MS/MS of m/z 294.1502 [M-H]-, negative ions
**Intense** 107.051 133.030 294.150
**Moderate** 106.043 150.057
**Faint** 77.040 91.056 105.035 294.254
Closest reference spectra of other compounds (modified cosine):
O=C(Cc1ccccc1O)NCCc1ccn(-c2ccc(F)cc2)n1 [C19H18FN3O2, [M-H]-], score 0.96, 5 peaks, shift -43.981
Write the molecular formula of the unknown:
C19H21NO2
m/z 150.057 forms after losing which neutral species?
C11H12
Output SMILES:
O=C(Cc1ccccc1O)NC(Cc1ccccc1)C1CC1
State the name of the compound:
N-(1-cyclopropyl-2-phenylethyl)-2-(2-hydroxyphenyl)acetamide
MS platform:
Bruker timsTOF Pro 2
Collision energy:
stepped 20/40/60 eV
Collision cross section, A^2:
170.6
